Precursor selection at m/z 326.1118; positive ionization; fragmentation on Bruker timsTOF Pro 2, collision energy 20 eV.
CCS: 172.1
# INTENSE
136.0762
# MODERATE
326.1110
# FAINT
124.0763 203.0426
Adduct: [M+H]+
Formula: C15H14F3N3O2
Precursor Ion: C15H15F3N3O2+
Fragments: 136.0762 C8H10NO+
Smiles: Cc1cc(C)c(CNC(=O)c2ccc(C(F)(F)F)cn2)c(=O)[nH]1
Name: N-[(4,6-dimethyl-2-oxo-1,2-dihydropyridin-3-yl)methyl]-5-(trifluoromethyl)pyridine-2-carboxamide
